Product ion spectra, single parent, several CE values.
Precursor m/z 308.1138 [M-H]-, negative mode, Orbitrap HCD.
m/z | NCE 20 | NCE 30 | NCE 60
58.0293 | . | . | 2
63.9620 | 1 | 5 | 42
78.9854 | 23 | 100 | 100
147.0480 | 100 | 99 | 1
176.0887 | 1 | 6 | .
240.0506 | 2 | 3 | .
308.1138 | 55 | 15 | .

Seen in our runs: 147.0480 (C6H11O2S-) tops the low-energy scan, 78.9854 (CH3O2S-) tops the high-energy scan.
Q: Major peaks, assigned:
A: 147.0480 C6H11O2S-; 78.9854 CH3O2S-; 63.9620 O2S-
Q: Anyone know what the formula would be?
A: C13H21F2NO3S
Q: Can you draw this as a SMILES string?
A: O=C(CS(=O)(=O)C1CCCC1)NC1CCC(F)(F)CC1
